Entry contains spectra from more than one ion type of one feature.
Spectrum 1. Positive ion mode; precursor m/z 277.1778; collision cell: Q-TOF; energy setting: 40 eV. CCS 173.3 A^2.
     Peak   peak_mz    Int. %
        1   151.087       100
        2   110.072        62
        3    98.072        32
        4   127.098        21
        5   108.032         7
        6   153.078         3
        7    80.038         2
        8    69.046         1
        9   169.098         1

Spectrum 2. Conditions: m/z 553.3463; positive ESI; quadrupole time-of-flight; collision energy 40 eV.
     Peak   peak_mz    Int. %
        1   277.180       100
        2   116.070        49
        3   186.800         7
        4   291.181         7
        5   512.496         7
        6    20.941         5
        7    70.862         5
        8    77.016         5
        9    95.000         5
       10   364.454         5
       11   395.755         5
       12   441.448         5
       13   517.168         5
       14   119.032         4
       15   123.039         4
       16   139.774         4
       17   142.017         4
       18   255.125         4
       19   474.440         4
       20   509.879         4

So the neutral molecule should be 276.1705 from 277.1778 as [M+H]+, 276.1695 from 553.3463 as [2M+H]+.
- what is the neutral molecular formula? C13H20N6O
- Annotate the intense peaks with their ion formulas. from the [M+H]+ precursor, 151.087 C8H11N2O+; 127.098 C5H11N4+; 110.072 C5H8N3+; 98.072 C4H8N3+
- Annotated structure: C(NC(=O)c1cc(CC(C)C)n[nH]1)c1nnc(C)n1C
